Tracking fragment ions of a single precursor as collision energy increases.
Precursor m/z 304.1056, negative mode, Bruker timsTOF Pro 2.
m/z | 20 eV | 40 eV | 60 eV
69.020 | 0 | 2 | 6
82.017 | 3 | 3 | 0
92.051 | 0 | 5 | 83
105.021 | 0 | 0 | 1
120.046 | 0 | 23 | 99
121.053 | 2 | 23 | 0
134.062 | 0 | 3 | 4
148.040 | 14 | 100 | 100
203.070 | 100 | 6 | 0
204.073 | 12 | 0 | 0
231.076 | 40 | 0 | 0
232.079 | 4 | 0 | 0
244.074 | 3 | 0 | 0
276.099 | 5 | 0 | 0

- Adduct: [M-H]-
- Which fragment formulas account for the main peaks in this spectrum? 148.040 C8H6NO2-; 120.046 C7H6NO-; 92.051 C6H6N-
- From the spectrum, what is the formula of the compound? C13H15N5O4
- Assigned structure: COC(=O)COc1ccc(NC(=O)Cn2cnnn2)c(C)c1
